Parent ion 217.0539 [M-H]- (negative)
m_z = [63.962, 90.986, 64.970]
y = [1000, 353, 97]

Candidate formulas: C9H14O4S (-0.5 ppm), C7H8F2N4O2 (-1.6 ppm), C10H7FN4O (+3.6 ppm), C6H12F2O6 (+4.5 ppm); 7 CHNOPSFCl formulas within 5 ppm. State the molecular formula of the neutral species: C9H14O4S. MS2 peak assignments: 90.986 C2H3O2S-, 64.970 HO2S-, 63.962 O2S-. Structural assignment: OC(=O)C1(C)CC2CCC(C1)S2(=O)=O. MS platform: Orbitrap ID-X. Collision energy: NCE 60%.
